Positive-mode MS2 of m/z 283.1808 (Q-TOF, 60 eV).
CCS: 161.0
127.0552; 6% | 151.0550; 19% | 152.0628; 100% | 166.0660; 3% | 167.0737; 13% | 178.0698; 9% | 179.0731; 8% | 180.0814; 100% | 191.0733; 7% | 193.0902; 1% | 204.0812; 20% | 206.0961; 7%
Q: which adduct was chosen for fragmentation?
[M+H]+
State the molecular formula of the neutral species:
C18H22N2O
State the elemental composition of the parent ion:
C18H23N2O+
Identify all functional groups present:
alcohol; secondary amine; benzene ring; indole
In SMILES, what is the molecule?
C(C(O)CNC(C)C)n1c2ccccc2c2ccccc21
